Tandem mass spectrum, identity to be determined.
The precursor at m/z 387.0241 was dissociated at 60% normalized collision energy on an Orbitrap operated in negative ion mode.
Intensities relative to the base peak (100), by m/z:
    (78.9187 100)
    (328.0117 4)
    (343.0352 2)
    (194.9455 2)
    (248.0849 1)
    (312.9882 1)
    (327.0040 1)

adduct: [M-H]-
neutral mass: 388.0310
precursor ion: C19H16BrO4-
fragments: 328.0117 C17H13BrO2-; 78.9187 Br-
diagnostic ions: 78.9187 = bromide
formula: C19H17BrO4
rdbe: 11
groups: carboxylic acid, methoxy, benzene ring, furan, aryl bromide
smiles: COc1cccc(C(C)(C)c2oc3cc(Br)ccc3c2C(=O)O)c1
